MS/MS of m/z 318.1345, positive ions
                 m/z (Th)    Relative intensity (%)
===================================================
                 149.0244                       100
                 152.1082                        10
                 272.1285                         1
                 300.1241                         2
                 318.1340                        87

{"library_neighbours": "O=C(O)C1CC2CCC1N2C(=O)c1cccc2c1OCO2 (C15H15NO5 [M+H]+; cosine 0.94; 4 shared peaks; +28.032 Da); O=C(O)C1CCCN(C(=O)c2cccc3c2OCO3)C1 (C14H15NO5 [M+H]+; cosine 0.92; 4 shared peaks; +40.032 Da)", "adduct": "[M+H]+", "candidate_formulas": "C14H20FNO6 (-0.8 ppm), C17H19NO5 (+2.8 ppm), C12H25F2NO2S2 (-7.1 ppm); 40 CHNOPSFCl formulas within 10 ppm", "formula": "C17H19NO5", "fragments": "152.1082 C9H14NO+; 149.0244 C8H5O3+", "groups": "carboxylic acid, amide, benzene ring, piperidine", "smiles": "c1ccc(C(=O)N2CCC(C(=O)O)C3CCCC32)c2c1OCO2", "name": "1-(1,3-dioxaindane-4-carbonyl)-octahydro-1H-cyclopenta[b]pyridine-4-carboxylic acid", "instrument": "Bruker timsTOF Pro 2", "collision_energy": "20 eV", "ccs": "171.0"}
